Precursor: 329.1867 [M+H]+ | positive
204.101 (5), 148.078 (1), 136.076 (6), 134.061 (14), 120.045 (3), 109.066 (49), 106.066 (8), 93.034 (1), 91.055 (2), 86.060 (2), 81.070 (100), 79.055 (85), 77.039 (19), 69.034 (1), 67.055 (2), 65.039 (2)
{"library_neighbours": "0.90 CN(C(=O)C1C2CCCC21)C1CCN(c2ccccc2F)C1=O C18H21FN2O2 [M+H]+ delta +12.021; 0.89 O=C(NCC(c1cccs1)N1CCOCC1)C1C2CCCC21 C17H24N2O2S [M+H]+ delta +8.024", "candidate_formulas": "C16H25FN2O4 (-1.3 ppm), C19H24N2O3 (+2.2 ppm), C16H31ClF2S (-2.7 ppm), C17H29O4P (-2.8 ppm), C10H29N6O2PS (-4.9 ppm); 37 CHNOPSFCl formulas within 10 ppm", "formula": "C19H24N2O3", "fragments": "134.061 C8H8NO+; 109.066 C7H9O+; 81.070 C6H9+; 79.055 C6H7+; 77.039 C6H5+", "diagnostic_ions": "77.039 = phenyl", "smiles": "C(CNC(=O)C1C2CCCC21)CC(=O)N1CCOc2ccccc21", "instrument": "Bruker timsTOF Pro 2", "collision_energy": "60 eV", "ccs": "184.7"}
